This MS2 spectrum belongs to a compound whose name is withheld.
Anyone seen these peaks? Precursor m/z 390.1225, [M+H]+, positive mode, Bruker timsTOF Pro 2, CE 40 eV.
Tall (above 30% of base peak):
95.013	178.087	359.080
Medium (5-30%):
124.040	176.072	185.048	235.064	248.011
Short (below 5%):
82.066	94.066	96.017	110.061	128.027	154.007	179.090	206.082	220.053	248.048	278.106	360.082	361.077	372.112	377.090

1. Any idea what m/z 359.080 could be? C18H16ClN2O4+
2. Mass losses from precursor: CH5N (methylamine) to 359.080
3. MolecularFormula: C19H20ClN3O4
4. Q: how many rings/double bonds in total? 11
5. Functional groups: amide, benzene ring, piperidine, furan, aryl chloride
6. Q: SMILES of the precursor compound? CNC(=O)c1cc(NC(=O)C2CCN(C(=O)c3ccoc3)CC2)ccc1Cl
